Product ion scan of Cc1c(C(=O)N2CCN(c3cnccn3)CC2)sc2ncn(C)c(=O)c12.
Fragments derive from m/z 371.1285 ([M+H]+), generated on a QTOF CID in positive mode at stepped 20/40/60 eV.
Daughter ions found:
[110.006 0.02]; [138.001 0.06]; [179.028 0.10]; [192.057 0.02]; [207.023 1.00]; [209.019 0.07]; [371.128 0.05].
